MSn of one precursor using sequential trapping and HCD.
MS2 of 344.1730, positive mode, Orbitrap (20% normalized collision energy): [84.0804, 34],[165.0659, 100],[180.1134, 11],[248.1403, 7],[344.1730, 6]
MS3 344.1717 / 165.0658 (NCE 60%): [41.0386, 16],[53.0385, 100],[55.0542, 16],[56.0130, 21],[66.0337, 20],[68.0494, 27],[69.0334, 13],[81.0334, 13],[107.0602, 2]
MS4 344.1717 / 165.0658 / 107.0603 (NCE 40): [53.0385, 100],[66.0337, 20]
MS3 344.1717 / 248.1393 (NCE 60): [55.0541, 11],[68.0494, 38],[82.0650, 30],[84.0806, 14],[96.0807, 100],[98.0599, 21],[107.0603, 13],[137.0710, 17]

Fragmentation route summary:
C17H22N5O3+, minus C9H13N3O gives C8H9N2O2+, minus C2H2O2 gives C6H7N2+
C17H22N5O3+, minus C4H4N2O gives C13H18N3O2+
1. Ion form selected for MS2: [M+H]+
2. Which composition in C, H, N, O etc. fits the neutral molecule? C17H21N5O3
3. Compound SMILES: Cc1ncn(CC(=O)N2CCCC(Oc3ncccn3)C2)c(=O)c1C
